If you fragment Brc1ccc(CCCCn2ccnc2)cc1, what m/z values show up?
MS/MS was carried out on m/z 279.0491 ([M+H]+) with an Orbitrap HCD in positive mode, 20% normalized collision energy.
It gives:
'279.0491','1.00' / '168.9647','0.16' / '69.0445','0.23'
